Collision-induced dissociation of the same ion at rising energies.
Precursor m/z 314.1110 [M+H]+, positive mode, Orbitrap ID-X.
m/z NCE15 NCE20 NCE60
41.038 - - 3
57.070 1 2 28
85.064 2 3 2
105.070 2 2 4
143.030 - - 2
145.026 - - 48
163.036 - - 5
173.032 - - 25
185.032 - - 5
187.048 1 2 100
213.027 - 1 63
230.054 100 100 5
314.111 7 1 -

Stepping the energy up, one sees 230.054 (C9H7F3N3O+) lose its lead to 187.048 (C8H6F3N2+).
FRAGMENTS	230.054 C9H7F3N3O+, 213.027 C9H4F3N2O+, 187.048 C8H6F3N2+, 145.026 C7H4F3+, 57.070 C4H9+
FORMULA	C14H14F3N3O2
SMILES	CCCCC(=O)Nc1nnc(-c2ccc(C(F)(F)F)cc2)o1
